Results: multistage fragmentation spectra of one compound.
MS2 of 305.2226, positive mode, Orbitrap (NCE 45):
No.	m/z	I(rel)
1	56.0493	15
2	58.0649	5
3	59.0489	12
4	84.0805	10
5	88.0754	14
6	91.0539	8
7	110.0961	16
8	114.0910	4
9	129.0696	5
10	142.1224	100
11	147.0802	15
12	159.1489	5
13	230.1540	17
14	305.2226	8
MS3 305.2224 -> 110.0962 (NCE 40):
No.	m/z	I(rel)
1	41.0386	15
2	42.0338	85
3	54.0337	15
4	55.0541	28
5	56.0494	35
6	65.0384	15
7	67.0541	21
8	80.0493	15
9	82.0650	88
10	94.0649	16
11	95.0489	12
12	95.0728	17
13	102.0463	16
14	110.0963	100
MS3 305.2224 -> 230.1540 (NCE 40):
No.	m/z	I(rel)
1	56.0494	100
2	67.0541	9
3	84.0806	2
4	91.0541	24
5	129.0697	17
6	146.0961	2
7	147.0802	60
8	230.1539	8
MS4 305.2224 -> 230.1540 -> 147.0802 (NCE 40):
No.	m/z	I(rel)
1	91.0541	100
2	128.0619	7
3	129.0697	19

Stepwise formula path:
C18H29N2O2+ -(C11H17NO2)-> C7H12N+
C18H29N2O2+ -(C3H9NO)-> C15H20NO+ -(C5H9N)-> C10H11O+
Adduct	[M+H]+
Formula	C18H28N2O2
Smiles	N(C(=O)CCCc1ccccc1)C1CCN(CCOC)CC1
